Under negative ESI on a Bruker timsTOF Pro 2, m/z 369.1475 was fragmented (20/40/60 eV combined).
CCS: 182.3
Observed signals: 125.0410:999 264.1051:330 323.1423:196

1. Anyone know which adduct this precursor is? [M+HCOO]-
2. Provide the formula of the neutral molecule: C16H21FN2O4
3. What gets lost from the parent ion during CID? CH2O2 (formic acid from the adduct) to 323.1423
4. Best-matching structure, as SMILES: Cc1ccc(F)c(OCC(=O)N2CCCC(O)(CC(N)=O)C2)c1
5. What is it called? 2-{1-[2-(2-fluoro-5-methylphenoxy)acetyl]-3-hydroxypiperidin-3-yl}acetamide
